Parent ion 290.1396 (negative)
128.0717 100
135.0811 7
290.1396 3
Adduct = [M-H]-
Candidate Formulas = C16H21NO4 (-0.6 ppm), C11H22ClN5O2 (+2.3 ppm), C9H21N7O2S (-3.0 ppm), C9H18F5N5 (-4.7 ppm), C17H17N5 (-5.2 ppm); 16 CHNOPSFCl formulas within 10 ppm
Formula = C16H21NO4
Precursor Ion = C16H20NO4-
Groups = carboxylic acid, amide, methoxy, benzene ring, pyrrolidine
Smiles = COCc1cccc(CC(=O)N2CCCC2CC(=O)O)c1
Name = 2-(1-{2-[3-(methoxymethyl)phenyl]acetyl}pyrrolidin-2-yl)acetic acid
Instrument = Bruker timsTOF Pro 2
Collision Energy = 20 eV
Ccs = 191.8
